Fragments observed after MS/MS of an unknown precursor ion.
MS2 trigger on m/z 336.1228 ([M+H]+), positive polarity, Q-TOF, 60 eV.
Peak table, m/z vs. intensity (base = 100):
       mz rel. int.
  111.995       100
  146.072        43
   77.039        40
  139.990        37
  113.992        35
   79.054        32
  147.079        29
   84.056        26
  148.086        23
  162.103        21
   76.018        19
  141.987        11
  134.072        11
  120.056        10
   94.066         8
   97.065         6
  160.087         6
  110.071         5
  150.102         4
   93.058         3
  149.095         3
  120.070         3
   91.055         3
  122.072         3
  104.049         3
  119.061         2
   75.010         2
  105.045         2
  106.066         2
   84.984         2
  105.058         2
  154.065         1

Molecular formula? C15H18ClN5O2. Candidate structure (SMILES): Cn1cnnc1C1CC(O)C(CNC(=O)c2cncc(Cl)c2)C1.
